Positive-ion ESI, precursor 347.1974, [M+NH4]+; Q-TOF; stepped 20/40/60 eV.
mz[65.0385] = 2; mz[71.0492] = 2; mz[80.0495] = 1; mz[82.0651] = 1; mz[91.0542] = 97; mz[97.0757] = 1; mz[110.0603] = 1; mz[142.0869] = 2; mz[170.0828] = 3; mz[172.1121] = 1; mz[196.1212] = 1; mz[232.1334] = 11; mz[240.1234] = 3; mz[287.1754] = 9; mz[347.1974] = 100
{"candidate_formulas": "C12H20F5N5 (-0.9 ppm), C17H28FNS2 (-3.5 ppm), C17H20FN5O (-4.9 ppm), C9H25Cl2N9 (+7.8 ppm); 36 CHNOPSFCl formulas within 10 ppm", "formula": "C17H20FN5O", "smiles": "O=C1NCCCC1N1CCn2c(Cc3ccccc3F)nnc2C1"}
